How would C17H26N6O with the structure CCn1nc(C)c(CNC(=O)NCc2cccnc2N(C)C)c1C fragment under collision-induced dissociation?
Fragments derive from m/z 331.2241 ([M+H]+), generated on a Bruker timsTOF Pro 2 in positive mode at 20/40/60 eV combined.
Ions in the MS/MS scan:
mz: 137.1076,109.0763,135.0920,178.0978,123.0920,92.0498,125.1075,154.1344
INTENSITY: 100,42,36,22,18,14,10,6
ion: C8H13N2+,C6H9N2+,C8H11N2+,C9H12N3O+,C7H11N2+,C6H6N+,C7H13N2+,C8H16N3+
